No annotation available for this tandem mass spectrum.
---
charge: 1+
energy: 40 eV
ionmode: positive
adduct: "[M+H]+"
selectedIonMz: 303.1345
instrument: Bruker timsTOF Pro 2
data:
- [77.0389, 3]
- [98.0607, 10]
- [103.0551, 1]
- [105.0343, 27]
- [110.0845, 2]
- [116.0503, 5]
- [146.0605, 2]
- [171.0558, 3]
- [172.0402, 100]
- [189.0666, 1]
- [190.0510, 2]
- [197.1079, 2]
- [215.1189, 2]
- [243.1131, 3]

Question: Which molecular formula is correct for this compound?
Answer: C16H18N2O4
Question: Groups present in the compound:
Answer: ester; amide; methoxy; benzene ring
Question: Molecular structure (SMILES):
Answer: CCC(C)(NC(=O)c1cc(-c2ccccc2)on1)C(=O)OC
